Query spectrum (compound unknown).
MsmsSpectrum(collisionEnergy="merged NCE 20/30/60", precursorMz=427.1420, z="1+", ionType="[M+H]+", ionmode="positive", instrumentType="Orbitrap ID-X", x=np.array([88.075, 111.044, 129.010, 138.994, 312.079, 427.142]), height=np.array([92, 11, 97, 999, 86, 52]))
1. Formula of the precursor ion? C23H24ClN2O4+
2. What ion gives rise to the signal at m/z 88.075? C4H10NO+
3. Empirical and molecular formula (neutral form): C23H23ClN2O4
4. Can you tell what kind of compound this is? Indoles and derivatives / Benzoylindoles
5. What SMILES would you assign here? C1COCCN1C(=O)Cc1c(C)n(C(=O)c2ccc(Cl)cc2)c2ccc(OC)cc12
